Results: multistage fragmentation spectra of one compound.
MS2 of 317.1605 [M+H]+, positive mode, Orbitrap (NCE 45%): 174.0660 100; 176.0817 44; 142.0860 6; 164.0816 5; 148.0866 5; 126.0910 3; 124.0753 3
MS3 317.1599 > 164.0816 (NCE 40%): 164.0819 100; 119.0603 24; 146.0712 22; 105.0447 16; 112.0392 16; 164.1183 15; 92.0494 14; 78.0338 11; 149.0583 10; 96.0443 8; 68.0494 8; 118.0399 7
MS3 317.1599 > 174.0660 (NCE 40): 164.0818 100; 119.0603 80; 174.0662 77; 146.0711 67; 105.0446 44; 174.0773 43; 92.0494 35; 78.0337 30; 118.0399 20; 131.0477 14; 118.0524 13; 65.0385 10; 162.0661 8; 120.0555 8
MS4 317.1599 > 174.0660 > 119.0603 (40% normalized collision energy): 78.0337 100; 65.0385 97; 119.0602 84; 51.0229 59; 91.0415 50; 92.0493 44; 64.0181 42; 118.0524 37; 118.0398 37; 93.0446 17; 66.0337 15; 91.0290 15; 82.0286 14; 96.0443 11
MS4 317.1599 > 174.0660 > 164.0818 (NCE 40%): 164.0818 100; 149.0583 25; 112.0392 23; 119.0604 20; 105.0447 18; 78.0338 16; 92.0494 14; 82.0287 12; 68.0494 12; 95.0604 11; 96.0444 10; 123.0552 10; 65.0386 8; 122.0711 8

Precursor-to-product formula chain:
C16H21N4O3+ -(C7H13NO2)-> C9H8N3O+ -(C2HNO)-> C7H7N2+
1. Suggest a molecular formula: C16H20N4O3
2. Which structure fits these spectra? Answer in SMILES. Cc1nn(C)c2ncc(C(=O)N3CCCC(CC(=O)O)C3)cc12
